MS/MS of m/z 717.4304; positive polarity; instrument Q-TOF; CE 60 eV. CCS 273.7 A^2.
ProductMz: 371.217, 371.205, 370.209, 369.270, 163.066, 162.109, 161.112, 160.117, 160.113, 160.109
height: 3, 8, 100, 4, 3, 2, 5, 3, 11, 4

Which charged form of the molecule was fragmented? [2M+Na]+. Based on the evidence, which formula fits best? C19H29N3O3. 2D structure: COCC(=O)NC(C(=O)NCc1ccccc1N1CCCC1)C(C)C.
